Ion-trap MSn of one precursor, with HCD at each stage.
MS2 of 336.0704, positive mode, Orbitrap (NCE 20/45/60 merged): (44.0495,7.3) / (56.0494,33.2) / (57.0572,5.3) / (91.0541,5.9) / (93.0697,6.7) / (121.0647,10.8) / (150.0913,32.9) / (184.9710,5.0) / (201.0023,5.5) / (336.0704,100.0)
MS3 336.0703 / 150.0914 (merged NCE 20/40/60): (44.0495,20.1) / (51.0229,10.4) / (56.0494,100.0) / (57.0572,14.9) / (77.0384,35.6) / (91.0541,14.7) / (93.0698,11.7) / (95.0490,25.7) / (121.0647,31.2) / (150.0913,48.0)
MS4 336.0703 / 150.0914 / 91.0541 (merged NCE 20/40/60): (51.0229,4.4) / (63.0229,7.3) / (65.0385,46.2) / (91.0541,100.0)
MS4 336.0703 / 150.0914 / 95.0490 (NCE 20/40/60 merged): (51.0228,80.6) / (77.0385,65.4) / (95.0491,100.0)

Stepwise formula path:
C15H19BrN3O+, minus C6H7BrN2 gives C9H12NO+, minus C2H5NO gives C7H7+
C15H19BrN3O+, minus C6H7BrN2 gives C9H12NO+, minus C3H5N gives C6H7O+
- Which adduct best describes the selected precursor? [M+H]+
- Formula: C15H18BrN3O
- Can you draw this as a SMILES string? c1cccc(OCCN2CC(Cn3cc(Br)cn3)C2)c1
- Library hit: 4-bromo-1-{[1-(2-phenoxyethyl)azetidin-3-yl]methyl}-1H-pyrazole
